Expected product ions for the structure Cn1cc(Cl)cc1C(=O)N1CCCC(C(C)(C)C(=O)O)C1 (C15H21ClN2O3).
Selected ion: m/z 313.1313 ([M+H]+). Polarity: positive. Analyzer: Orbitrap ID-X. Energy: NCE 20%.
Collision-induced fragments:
[142.005, 100], [154.123, 15], [267.126, 13], [295.121, 12], [313.132, 25]
